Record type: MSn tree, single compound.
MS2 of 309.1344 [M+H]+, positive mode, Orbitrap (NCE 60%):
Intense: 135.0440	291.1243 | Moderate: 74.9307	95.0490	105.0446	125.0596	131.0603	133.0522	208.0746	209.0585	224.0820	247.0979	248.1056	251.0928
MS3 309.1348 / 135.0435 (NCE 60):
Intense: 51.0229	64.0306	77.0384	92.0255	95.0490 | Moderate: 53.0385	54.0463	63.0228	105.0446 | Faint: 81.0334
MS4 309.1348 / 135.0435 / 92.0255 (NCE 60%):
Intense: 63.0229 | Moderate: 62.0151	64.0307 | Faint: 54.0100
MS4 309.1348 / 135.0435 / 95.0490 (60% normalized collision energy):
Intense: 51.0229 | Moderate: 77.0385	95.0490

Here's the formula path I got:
C17H17N4O2+, minus C9H10N4 gives C8H7O2+, minus C2H3O gives C6H4O+
C17H17N4O2+, minus C9H10N4 gives C8H7O2+, minus C2O gives C6H7O+
Question: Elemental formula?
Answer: C17H16N4O2
Question: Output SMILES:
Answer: COc1ccc(C(=O)Nc2cccn3nc(C4CC4)nc23)cc1
Question: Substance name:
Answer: N-{2-CYCLOPROPYL-[1,2,4]TRIAZOLO[1,5-A]PYRIDIN-8-YL}-4-METHOXYBENZAMIDE
